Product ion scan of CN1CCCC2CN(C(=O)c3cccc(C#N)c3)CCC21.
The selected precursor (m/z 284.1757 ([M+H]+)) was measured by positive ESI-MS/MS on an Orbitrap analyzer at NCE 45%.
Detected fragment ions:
mass/charge:
44.0493, 58.0648, 79.0538, 84.0803, 95.0851, 96.0803, 97.0882, 110.0960, 124.1116, 130.0283, 138.1273, 284.1758
Height:
14, 26, 4, 18, 4, 4, 5, 13, 8, 100, 8, 14
